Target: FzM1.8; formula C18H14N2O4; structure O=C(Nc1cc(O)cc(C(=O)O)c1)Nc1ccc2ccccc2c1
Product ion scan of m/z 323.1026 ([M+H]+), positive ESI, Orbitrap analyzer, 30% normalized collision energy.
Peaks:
305.0930 / 3
162.0188 / 7
154.0500 / 31
144.0809 / 100
136.0394 / 3
110.0600 / 7
